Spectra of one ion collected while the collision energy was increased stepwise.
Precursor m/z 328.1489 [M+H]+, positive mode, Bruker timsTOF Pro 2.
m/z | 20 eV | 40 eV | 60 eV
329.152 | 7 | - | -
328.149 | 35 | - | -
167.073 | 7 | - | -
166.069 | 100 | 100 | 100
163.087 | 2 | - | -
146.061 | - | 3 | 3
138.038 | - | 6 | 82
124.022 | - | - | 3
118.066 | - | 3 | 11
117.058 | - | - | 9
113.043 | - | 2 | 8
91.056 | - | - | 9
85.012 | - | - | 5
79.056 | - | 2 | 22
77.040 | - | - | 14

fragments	166.069 C9H12NS+; 138.038 C7H8NS+; 118.066 C8H8N+; 77.040 C6H5+
formula	C18H21N3OS
smiles	CC(NC(=O)C1CC1c1cccnc1)c1nc2c(s1)CCCC2
